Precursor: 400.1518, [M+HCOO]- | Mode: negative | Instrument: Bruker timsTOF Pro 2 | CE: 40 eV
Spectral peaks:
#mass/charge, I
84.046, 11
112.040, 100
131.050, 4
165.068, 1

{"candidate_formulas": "C19H21N3O4 (+1.1 ppm), C20H17N7 (-2.7 ppm), C18H26ClNO4 (-4.1 ppm), C10H26N7O3PS (-5.5 ppm), C12H26N3O7P (+7.8 ppm); 61 CHNOPSFCl formulas within 10 ppm", "formula": "C19H21N3O4", "fragments": "131.050 C9H7O-; 112.040 C5H6NO2-; 84.046 C4H6NO-", "groups": "amide, lactam, benzene ring, furan", "smiles": "CNC(=O)C1CC(=O)N(C2CN(C(=O)c3cc4cc(C)ccc4o3)C2)C1"}
